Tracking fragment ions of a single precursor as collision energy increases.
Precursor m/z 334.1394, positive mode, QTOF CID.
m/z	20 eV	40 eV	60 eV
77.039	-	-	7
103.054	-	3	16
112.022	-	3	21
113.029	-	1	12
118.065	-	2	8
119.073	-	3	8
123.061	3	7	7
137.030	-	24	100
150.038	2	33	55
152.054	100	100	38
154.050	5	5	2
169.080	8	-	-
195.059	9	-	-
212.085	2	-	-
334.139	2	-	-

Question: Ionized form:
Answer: [M+H]+
Question: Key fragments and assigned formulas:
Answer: 150.038 C8H8NS+; 137.030 C7H7NS+; 113.029 C5H7NS+; 112.022 C5H6NS+; 103.054 C8H7+
Question: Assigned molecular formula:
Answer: C17H20FN3OS
Question: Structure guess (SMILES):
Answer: Cc1csc(C(NC(=O)NC(C)c2ccc(F)cc2)C2CC2)n1
